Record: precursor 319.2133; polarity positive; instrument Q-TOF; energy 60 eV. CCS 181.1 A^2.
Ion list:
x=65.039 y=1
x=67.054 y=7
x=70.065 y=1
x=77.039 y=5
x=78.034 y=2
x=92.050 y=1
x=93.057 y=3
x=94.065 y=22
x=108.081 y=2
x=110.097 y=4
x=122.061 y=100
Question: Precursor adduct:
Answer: [M+H]+
Question: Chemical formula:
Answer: C17H26N4O2
Question: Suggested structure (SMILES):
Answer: Cc1ccc(C(=O)N2CCC(N3CCCC3C(N)=O)CC2)n1C
